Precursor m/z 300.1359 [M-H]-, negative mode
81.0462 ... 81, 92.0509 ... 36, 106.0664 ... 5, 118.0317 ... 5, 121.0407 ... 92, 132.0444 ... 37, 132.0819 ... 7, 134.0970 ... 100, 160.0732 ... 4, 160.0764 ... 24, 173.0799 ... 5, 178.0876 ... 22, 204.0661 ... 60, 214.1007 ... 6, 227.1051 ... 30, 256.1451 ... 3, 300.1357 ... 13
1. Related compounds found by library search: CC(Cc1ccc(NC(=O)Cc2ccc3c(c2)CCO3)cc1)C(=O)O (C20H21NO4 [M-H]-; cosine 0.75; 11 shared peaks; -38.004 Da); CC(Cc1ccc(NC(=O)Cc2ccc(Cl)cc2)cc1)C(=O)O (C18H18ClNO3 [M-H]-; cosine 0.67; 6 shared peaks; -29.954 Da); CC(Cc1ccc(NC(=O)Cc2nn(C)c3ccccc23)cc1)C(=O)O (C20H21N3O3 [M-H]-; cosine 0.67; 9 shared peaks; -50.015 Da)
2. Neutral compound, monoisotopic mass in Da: 301.1426
3. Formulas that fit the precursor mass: C16H19N3O3 (+1.8 ppm), C14H16FN7 (-6.5 ppm), C9H16FN9O2 (+6.9 ppm); 31 CHNOPSFCl formulas within 10 ppm
4. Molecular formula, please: C16H19N3O3
5. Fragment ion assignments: 204.0661 C11H10NO3-; 134.0970 C9H12N-; 132.0444 C8H6NO-; 121.0407 C6H5N2O-; 81.0462 C4H5N2-
6. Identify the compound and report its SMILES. Cc1cnn(CC(=O)Nc2ccc(CC(C)C(=O)O)cc2)c1
7. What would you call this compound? 2-methyl-3-{4-[2-(4-methyl-1H-pyrazol-1-yl)acetamido]phenyl}propanoic acid
8. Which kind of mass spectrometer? Bruker timsTOF Pro 2
9. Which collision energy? 40 eV
10. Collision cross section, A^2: 167.5
